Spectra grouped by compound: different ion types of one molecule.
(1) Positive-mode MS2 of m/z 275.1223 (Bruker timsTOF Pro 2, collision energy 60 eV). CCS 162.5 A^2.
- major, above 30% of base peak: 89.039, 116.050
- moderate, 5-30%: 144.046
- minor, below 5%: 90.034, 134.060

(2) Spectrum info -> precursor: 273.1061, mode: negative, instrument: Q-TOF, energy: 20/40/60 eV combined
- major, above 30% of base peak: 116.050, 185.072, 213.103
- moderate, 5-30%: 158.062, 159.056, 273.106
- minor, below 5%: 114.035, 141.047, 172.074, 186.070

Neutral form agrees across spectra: 274.1150 from 275.1223 as [M+H]+; 274.1134 from 273.1061 as [M-H]-.
Molecular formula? C15H18N2OS. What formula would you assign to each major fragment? from the [M+H]+ precursor, 144.046 C6H10NOS+, 116.050 C8H6N+. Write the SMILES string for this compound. CC1SCCN(C(=O)c2cccc3cc[nH]c23)C1C.
